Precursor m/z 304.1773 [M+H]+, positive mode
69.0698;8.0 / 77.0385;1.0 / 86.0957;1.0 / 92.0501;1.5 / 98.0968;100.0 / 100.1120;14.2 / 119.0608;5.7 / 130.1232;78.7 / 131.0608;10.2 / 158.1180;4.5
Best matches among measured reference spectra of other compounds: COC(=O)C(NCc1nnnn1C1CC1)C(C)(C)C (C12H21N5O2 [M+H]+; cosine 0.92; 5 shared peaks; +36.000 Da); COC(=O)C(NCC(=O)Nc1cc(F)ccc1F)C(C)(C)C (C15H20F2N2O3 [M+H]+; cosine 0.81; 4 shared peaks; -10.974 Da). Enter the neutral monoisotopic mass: 303.1695. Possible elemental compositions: C15H21N5O2 (+1.6 ppm), C15H29NOS2 (+3.2 ppm), C14H26ClN3O2 (-4.4 ppm), C9H23F2N5O4 (-5.9 ppm), C10H21F4N5O (+5.9 ppm); 14 CHNOPSFCl formulas within 10 ppm. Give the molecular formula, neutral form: C15H21N5O2. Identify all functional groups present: ester; methoxy; secondary amine; benzene ring. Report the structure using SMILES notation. COC(=O)C(NCc1nnnn1-c1ccccc1)C(C)(C)C. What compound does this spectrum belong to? methyl 3,3-dimethyl-2-{[(1-phenyl-1H-1,2,3,4-tetrazol-5-yl)methyl]amino}butanoate. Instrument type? Bruker timsTOF Pro 2. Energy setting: 40 eV. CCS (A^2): 173.7.
